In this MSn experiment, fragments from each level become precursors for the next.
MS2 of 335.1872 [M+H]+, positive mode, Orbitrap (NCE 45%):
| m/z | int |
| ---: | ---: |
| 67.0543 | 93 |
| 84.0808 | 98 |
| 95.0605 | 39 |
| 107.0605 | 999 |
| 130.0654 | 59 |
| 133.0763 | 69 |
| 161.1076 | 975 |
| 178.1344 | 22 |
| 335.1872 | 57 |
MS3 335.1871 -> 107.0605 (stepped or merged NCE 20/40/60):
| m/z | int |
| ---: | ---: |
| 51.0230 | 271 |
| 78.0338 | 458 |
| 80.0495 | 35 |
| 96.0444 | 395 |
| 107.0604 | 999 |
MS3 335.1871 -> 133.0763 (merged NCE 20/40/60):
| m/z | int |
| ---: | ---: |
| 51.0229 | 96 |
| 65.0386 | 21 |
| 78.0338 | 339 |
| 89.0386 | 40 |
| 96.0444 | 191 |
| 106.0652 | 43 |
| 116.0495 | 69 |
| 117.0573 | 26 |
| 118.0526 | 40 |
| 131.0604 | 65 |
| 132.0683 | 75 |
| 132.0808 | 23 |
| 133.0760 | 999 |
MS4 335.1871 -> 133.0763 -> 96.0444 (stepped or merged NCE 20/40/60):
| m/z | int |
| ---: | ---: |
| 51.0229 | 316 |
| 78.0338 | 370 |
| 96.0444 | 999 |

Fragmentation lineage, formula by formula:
C20H23N4O+ -(C14H16N2O)-> C6H7N2+
C20H23N4O+ -(C12H14N2O)-> C8H9N2+
Q: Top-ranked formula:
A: C20H22N4O
Q: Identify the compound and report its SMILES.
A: N#Cc1ccc(CCC(=O)NCC2CCCN2c2ccccn2)cc1
